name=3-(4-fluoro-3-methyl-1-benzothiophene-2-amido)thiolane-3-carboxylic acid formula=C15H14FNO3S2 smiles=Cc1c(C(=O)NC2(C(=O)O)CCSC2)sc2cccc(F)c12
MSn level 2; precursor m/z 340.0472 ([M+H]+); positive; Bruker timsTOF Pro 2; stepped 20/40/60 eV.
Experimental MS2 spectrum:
121.0447 [22] | 145.0108 [70] <C9H5S+> | 165.0172 [289] <C9H6FS+> | 193.0122 [999] <C10H6FOS+> | 195.0093 [63]
